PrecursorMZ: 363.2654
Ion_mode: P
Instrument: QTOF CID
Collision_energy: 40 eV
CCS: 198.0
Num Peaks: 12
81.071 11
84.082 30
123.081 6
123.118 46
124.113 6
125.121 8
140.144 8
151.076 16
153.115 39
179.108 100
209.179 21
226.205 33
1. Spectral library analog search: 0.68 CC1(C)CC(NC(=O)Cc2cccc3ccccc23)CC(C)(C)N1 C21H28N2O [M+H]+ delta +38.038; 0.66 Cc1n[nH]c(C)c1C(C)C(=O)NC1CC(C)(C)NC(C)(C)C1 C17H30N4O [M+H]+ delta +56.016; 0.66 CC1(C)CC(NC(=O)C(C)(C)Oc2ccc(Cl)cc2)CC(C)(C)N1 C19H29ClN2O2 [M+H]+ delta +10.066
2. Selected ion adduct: [M+H]+
3. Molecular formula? C21H34N2O3
4. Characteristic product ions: 84.082 = tetrahydropyridinium (piperidine type)
5. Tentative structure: c1cc(OCC)ccc1OC(C)(C)C(=O)NC1CC(C)(C)NC(C)(C)C1
6. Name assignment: 2-(4-ethoxyphenoxy)-2-methyl-N-(2,2,6,6-tetramethylpiperidin-4-yl)propanamide
